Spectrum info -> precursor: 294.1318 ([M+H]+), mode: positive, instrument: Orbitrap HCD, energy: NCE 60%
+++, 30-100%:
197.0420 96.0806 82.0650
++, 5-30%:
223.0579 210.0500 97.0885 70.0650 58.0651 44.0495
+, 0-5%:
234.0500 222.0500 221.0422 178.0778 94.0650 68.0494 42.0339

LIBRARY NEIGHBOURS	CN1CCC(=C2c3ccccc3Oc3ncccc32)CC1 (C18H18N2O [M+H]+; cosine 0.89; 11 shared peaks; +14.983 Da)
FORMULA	C19H19NS
NAME	pimethixene
SMILES	CN1CCC(=C2c3ccccc3Sc3ccccc32)CC1
